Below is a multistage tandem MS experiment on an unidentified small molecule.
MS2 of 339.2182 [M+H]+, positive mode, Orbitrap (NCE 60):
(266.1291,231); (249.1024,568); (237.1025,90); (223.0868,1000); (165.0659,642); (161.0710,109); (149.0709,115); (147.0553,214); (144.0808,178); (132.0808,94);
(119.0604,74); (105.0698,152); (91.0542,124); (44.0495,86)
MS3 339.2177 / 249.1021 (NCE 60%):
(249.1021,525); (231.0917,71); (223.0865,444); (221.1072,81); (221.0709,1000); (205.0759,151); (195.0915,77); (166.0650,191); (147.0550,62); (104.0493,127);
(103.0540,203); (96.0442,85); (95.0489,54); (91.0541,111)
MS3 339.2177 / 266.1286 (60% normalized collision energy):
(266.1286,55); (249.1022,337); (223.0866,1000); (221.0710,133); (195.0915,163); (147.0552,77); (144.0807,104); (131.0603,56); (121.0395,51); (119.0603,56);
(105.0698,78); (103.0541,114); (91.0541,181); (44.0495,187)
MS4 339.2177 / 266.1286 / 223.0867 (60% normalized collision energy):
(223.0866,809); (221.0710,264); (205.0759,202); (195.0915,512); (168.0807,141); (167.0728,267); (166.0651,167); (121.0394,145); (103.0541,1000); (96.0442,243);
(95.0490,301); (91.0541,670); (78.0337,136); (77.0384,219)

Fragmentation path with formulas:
C20H27N4O+, minus C4H14N2 gives C16H13N2O+
C20H27N4O+, minus C4H11N gives C16H16N3O+, minus C2H5N gives C14H11N2O+
Based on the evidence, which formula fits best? C20H26N4O. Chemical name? N,N-DIETHYL-2-(3-PHENYLPIPERAZIN-1-YL)PYRIDINE-3-CARBOXAMIDE. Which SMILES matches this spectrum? CCN(CC)C(=O)c1cccnc1N1CCNC(c2ccccc2)C1.
